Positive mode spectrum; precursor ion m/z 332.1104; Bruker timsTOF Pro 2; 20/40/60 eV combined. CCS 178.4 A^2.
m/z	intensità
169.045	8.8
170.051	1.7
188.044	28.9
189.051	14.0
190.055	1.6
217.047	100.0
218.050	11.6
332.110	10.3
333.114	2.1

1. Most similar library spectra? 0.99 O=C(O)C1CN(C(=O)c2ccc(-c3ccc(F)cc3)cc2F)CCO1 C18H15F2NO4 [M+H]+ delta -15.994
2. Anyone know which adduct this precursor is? [M+H]+
3. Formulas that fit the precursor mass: C10H17ClF3N5O2 (+2.5 ppm), C10H14FN7O5 (-2.8 ppm), C18H15F2NO3 (+3.4 ppm), C16H17F4NS (+4.0 ppm), C9H19ClFN5O5 (-8.3 ppm); 62 CHNOPSFCl formulas within 10 ppm
4. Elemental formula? C18H15F2NO3
5. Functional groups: carboxylic acid; amide; benzene ring; pyrrolidine; aryl fluoride
6. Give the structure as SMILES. O=C(O)C1CCN(C(=O)c2ccc(-c3ccc(F)cc3)cc2F)C1
